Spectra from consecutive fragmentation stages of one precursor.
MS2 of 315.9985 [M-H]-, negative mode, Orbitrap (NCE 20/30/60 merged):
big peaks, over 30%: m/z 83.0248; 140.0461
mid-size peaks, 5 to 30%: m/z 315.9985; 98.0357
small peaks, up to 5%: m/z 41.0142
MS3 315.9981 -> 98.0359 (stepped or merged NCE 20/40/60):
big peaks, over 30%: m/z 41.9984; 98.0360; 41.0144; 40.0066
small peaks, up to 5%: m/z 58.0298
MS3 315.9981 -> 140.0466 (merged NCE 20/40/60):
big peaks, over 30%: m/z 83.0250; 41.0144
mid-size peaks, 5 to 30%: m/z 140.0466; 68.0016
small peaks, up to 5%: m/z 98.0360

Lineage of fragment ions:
C11H11ClN3O2S2- -(C8H7ClOS2)-> C3H4N3O-
C11H11ClN3O2S2- -(C6H5ClS2)-> C5H6N3O2-
Molecular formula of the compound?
C11H12ClN3O2S2
Propose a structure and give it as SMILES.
CC(=O)NC1=NN(C(C)=O)C(C)(c2ccc(Cl)s2)S1
